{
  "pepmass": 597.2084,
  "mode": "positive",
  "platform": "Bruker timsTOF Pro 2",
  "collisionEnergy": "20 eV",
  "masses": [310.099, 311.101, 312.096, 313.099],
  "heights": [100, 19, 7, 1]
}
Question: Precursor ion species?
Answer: [2M+Na]+
Question: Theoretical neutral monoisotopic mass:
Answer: 287.1092
Question: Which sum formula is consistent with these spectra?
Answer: C15H17N3OS
